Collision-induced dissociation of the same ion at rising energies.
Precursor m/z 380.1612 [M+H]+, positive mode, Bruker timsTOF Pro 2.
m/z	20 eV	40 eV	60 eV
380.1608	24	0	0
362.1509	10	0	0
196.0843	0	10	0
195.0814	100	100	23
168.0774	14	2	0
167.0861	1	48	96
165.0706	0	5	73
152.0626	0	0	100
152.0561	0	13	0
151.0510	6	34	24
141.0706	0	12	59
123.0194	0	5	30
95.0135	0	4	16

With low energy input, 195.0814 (C14H11O+) is the prominent product ion; with high energy input, 152.0626 (C12H8+) is.
Fragment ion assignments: 195.0814 C14H11O+, 168.0774 C7H10N3O2+, 167.0861 C13H11+, 165.0706 C13H9+, 152.0626 C12H8+, 151.0510 C7H7N2O2+, 141.0706 C11H9+, 123.0194 C5H3N2O2+. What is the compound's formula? C21H21N3O4. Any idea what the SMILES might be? c1cc(=O)n(CC)nc1C(=O)NCC(Cc1ccc2ccccc2c1)C(=O)O.
